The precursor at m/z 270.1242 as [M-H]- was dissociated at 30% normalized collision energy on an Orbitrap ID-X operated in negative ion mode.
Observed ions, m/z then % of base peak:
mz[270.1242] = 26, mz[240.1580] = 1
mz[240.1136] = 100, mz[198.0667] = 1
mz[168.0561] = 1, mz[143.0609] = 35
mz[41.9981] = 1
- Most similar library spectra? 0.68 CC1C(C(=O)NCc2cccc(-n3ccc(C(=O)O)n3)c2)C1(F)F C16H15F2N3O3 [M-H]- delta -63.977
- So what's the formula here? C15H17N3O2
- Losses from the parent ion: CH2O (formaldehyde) to 240.1136
- Predicted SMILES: O1CC(C)(CNC(=O)c2cnc(-c3ccccc3)[nH]2)C1
